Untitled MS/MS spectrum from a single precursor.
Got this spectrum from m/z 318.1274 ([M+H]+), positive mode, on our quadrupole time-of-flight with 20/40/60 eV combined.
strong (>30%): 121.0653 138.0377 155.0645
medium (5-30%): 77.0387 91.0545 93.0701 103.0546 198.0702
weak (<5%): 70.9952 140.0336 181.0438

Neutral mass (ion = [M+H]+): 318.1274 - 1.0073 = 317.1201 Da.
How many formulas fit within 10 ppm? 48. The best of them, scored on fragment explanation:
C16H19N3O2S +1.0 ppm, 99%
C15H21ClFNO3 +2.3 ppm, 80%
C13H20FN3O3S -2.6 ppm, 99%
C9H16FN9OS +5.9 ppm, 99%
Equal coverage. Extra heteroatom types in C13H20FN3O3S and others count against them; C16H19N3O2S stands (+1.0 ppm, RDBE 9).
With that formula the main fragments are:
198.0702 C8H12N3OS+, loss of C8H8O
155.0645 C7H11N2S+, loss of C9H9NO2
138.0377 C7H8NS+, loss of C9H12N2O2
121.0653 C8H9O+, loss of C8H11N3OS
103.0546 C8H7+, loss of C8H13N3O2S
93.0701 C7H9+, loss of C9H11N3O2S
91.0545 C7H7+, loss of C9H13N3O2S
77.0387 C6H5+, loss of C10H15N3O2S
In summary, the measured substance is O=C(NCc1csc(C2CC2)n1)NC1CCCc2occc21, of composition C16H19N3O2S.
